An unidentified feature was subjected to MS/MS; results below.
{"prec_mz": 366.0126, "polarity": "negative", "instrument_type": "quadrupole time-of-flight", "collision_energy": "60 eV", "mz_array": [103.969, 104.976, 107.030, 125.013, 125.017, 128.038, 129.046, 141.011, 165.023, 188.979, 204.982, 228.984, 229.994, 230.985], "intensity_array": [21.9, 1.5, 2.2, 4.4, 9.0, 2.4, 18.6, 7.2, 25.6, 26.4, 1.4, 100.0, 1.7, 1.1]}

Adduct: [M-H]-
Neutral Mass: 367.0194
Precursor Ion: C15H10ClFN3O3S-
Fragments: 188.979 C7H6ClO2S-, 129.046 C8H5N2-
Formula: C15H11ClFN3O3S
Rdbe: 11
Groups: aniline nitrogen, sulfonamide, benzene ring, aryl fluoride, aryl chloride
Smiles: Cc1ccc(S(=O)(=O)Nc2nnc(-c3ccc(F)cc3)o2)cc1Cl
